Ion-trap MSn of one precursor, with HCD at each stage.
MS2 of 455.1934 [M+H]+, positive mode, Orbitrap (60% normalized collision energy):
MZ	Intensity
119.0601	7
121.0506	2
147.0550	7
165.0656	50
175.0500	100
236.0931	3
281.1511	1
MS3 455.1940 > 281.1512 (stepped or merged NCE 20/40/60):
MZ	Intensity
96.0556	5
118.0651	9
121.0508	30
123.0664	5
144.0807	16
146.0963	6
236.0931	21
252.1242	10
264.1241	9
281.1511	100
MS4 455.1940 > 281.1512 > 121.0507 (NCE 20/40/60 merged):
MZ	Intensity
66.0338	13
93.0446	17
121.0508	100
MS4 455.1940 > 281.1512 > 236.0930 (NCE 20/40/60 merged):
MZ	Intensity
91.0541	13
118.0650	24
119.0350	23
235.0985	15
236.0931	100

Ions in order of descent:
C24H23N8O2+ -(C9H6N2O2)-> C15H17N6+ -(C10H12N2)-> C5H5N4+
C24H23N8O2+ -(C9H6N2O2)-> C15H17N6+ -(C2H7N)-> C13H10N5+
Elemental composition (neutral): C24H22N8O2. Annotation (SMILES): Cn1c(=O)[nH]c2ccc(C(=O)NCCC3CN(c4ncnc5[nH]ncc45)c4ccccc43)cc21.
